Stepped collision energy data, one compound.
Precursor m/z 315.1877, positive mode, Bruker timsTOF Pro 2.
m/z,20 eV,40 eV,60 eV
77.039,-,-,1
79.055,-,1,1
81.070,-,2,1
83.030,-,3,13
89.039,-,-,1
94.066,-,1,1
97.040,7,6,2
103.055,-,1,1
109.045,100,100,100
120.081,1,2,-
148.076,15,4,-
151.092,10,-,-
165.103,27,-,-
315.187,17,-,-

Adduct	[M+H]+
Formula	C19H23FN2O
Smiles	CCC(Cc1ccc(F)cc1)NC(=O)C1(C#N)CC12CCCC2
